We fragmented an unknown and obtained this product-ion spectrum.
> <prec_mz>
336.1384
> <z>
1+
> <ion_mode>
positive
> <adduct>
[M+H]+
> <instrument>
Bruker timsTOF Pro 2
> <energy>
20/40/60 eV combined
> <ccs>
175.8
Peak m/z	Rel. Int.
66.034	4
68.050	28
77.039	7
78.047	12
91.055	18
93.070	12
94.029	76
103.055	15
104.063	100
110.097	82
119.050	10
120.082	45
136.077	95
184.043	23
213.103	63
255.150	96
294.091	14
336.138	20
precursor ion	C16H22N3O3S+
fragments	255.150 C16H19N2O+, 136.077 C8H10NO+, 110.097 C7H12N+, 104.063 C8H8+, 94.029 C5H4NO+
diagnostic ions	91.055 = benzyl/tropylium
formula	C16H21N3O3S
rdbe	8
smiles	CC(C)n1cccc1C(=O)NCc1ccc(CS(N)(=O)=O)cc1
name	1-(propan-2-yl)-N-{[4-(sulfamoylmethyl)phenyl]methyl}-1H-pyrrole-2-carboxamide
